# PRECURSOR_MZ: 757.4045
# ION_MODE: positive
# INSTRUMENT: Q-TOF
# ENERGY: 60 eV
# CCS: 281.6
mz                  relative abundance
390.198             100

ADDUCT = [2M+Na]+
NEUTRAL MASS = 367.2071
FORMULA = C19H27F2N3O2
